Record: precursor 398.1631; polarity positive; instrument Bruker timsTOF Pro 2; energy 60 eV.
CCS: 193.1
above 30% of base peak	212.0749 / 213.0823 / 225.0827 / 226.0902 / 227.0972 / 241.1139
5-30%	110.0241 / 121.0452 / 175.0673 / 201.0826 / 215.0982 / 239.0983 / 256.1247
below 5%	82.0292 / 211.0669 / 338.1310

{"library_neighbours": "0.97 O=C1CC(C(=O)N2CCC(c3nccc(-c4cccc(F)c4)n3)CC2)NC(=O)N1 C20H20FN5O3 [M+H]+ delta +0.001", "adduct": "[M+H]+", "neutral_mass": "397.1550", "formula": "C20H20FN5O3", "precursor_ion": "C20H21FN5O3+", "fragments": "256.1247 C15H15FN3+, 241.1139 C15H14FN2+, 227.0972 C14H12FN2+, 225.0827 C14H10FN2+, 213.0823 C13H10FN2+", "smiles": "O=C1CC(C(=O)N2CCC(c3nccc(-c4ccc(F)cc4)n3)CC2)NC(=O)N1", "name": "(6S)-6-{4-[4-(4-fluorophenyl)pyrimidin-2-yl]piperidine-1-carbonyl}-1,3-diazinane-2,4-dione"}
